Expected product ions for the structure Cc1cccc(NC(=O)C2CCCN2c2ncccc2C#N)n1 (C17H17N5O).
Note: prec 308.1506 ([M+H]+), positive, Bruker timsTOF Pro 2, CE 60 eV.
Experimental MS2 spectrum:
strong (>30%): 103.0294 [C6H3N2+] 155.0610 [C10H7N2+] 157.0639 172.0873 [C10H10N3+]
medium (5-30%): 105.0450 [C6H5N2+] 120.0562 [C6H6N3+] 128.0498 [C9H6N+] 130.0405 [C7H4N3+] 130.0525 [C8H6N2+] 132.0570 [C7H6N3+] 144.0587 145.0768 [C9H9N2+] 170.0723 [C10H8N3+] 172.0513 [C9H6N3O+]
weak (<5%): 76.0182 [C5H2N+] 131.0603 [C8H7N2+] 146.0740
Collision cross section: 171.9
